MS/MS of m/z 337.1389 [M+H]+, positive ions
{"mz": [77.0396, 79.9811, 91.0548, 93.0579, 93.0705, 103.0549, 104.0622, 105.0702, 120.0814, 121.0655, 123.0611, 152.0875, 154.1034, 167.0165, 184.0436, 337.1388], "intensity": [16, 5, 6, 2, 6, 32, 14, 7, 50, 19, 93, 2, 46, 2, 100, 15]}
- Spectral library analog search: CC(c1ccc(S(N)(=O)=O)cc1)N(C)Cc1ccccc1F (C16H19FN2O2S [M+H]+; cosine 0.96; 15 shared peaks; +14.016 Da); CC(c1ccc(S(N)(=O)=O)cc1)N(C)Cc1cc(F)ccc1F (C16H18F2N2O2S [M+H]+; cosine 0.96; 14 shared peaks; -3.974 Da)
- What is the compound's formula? C17H21FN2O2S
- Which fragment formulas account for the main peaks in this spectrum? 184.0436 C8H10NO2S+, 154.1034 C9H13FN+, 123.0611 C8H8F+, 105.0702 C8H9+, 104.0622 C8H8+
- Annotated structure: Cc1ccc(F)cc1CN(C)C(C)c1ccc(S(N)(=O)=O)cc1
- Identify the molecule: 4-(1-{[(5-fluoro-2-methylphenyl)methyl](methyl)amino}ethyl)benzene-1-sulfonamide
- Instrument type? Bruker timsTOF Pro 2
- Energy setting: stepped 20/40/60 eV
- CCS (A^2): 182.3
